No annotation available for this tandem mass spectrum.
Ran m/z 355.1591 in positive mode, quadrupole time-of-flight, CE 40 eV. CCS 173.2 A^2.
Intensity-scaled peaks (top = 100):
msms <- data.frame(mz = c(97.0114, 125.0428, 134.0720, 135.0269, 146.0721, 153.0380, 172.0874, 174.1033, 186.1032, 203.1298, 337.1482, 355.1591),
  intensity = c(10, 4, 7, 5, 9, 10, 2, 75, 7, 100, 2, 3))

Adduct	[M+H]+
Formula	C19H22N4OS
Name	4-(thiophen-2-yl)-1-(3-{[1,2,4]triazolo[4,3-a]pyridin-3-yl}piperidin-1-yl)butan-1-one
Smiles	n12ccccc1nnc2C1CCCN(C(=O)CCCc2cccs2)C1
